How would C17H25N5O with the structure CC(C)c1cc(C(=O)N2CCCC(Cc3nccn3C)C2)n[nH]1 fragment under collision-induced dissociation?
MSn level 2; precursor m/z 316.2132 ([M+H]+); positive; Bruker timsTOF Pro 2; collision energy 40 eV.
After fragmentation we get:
Large (> 30 %) at m/z 180.150.
Medium (5–30 %) at m/z 137.072 163.124 206.130 316.214.
Small (≤ 5 %) at m/z 121.077 300.182.
CCS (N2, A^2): 180.5
